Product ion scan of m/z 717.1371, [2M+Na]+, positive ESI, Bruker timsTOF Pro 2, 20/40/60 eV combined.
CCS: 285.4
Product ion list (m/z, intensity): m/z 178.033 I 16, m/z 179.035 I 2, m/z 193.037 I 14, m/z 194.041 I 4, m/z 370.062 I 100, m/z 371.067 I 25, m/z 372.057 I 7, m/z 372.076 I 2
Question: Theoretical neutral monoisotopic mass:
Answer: 347.0728
Question: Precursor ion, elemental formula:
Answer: C38H26N6NaO4S2+
Question: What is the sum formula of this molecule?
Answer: C19H13N3O2S
Question: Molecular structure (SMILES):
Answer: Cc1oc(-c2cccs2)nc1Cn1cc(C#N)c(=O)c2ccccc21
